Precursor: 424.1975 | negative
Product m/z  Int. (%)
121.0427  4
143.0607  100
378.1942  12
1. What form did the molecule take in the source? [M+HCOO]-
2. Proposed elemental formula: C21H25N5O2
3. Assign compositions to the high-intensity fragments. 378.1942 C21H24N5O2-, 143.0607 C9H7N2-, 121.0427 C6H5N2O-
4. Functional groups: amide; alcohol; benzene ring; imidazole
5. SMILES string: Cn1cncc1CC(=O)NC1CC(Cn2ccnc2-c2ccccc2)CC1O
6. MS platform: Bruker timsTOF Pro 2
7. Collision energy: 40 eV
8. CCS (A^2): 283.9
